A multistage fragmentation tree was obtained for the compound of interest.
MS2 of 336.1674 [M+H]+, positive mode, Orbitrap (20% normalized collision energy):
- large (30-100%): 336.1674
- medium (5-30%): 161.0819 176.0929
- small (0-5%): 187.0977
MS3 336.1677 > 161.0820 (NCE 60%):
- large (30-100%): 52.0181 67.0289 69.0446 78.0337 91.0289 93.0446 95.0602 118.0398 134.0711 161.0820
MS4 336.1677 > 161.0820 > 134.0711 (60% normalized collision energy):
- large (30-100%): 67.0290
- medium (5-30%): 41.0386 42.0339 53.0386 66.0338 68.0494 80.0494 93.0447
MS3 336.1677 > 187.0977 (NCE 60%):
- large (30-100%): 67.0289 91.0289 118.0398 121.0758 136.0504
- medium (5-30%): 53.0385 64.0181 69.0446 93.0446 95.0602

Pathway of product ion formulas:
C16H18N9+ -(C8H9N5)-> C8H9N4+ -(CHN)-> C7H8N3+
C16H18N9+ -(C6H7N5)-> C10H11N4+
- Which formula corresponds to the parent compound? C16H17N9
- Elucidated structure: Cn1cnc2c(N3CCN(c4ccn5nccc5n4)CC3)ncnc21
